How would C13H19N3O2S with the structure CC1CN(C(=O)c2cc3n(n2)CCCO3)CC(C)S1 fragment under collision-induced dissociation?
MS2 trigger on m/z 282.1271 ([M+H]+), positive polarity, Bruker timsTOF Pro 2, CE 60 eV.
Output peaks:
67.0297;53 (C3H3N2+)
68.0137;201 (C3H2NO+)
93.0452;124 (C5H5N2+)
95.0245;208 (C4H3N2O+)
111.0194;55 (C4H3N2O2+)
123.0192;46 (C5H3N2O2+)
123.0557;44 (C6H7N2O+)
151.0505;999 (C7H7N2O2+)
Collision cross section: 162.2
